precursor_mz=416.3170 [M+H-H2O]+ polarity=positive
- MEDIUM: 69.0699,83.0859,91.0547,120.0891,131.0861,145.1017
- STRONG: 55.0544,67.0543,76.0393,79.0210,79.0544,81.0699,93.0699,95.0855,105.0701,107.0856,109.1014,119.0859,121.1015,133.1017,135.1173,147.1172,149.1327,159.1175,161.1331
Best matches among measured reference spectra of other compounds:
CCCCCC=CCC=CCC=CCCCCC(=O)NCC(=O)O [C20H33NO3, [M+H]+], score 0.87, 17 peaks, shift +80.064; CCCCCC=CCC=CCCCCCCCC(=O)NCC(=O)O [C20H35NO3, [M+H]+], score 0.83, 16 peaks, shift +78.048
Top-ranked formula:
C26H43NO4
Looking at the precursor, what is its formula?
C26H42NO3+
What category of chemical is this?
Lipids and lipid-like molecules / Steroids and steroid derivatives
Which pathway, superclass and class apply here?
Terpenoids; Steroids; Cholane steroids
Chemical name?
Glycolithocholic acid
Best-matching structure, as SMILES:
C1CC2(C)C(CCC3C2CCC2(C)C(C(C)CCC(=O)NCC(=O)O)CCC32)CC1O
What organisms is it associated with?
Homo sapiens
MS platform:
Orbitrap ID-X
Energy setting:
NCE 60
